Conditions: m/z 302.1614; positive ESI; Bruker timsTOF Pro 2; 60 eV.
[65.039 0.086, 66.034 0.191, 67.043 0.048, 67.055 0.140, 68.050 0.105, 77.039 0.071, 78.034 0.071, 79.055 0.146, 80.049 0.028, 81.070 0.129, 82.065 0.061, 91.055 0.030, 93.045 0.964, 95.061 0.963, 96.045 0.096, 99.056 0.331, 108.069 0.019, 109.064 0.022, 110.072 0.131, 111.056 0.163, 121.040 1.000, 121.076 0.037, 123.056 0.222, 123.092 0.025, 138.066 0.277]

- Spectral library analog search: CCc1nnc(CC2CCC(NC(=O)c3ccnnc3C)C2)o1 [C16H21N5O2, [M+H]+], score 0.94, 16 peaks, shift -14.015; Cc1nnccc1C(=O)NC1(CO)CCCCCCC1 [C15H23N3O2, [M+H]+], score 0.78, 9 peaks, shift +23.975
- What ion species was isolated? [M+H]+
- Monoisotopic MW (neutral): 301.1539
- Determine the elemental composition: C15H19N5O2
- Precursor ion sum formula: C15H20N5O2+
- What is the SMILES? c1cc(C(=O)NC2CCC(Cc3nnc(C)o3)C2)c(C)nn1
- Give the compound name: 3-methyl-N-[(1S,3R)-3-[(5-methyl-1,3,4-oxadiazol-2-yl)methyl]cyclopentyl]pyridazine-4-carboxamide
